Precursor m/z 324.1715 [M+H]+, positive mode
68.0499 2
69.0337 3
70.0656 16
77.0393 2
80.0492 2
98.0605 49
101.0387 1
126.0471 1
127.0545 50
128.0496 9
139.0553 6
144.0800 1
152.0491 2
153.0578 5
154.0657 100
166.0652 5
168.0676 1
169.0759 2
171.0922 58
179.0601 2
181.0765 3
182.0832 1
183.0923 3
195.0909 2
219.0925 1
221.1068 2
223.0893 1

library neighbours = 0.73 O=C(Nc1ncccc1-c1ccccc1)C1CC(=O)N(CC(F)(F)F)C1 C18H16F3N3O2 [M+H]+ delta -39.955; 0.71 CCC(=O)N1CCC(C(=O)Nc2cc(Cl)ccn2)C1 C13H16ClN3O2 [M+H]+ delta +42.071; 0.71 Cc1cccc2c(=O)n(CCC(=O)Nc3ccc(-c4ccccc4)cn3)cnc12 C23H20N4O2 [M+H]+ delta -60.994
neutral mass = 323.1634
formula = C19H21N3O2
fragments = 171.0922 C11H11N2+; 154.0657 C11H8N+; 98.0605 C5H8NO+
groups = amide, benzene ring, pyridine, pyrrolidine
smiles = CCC(=O)N1CCC(C(=O)Nc2ncccc2-c2ccccc2)C1
instrument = Bruker timsTOF Pro 2
collision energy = 60 eV
ccs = 172.3
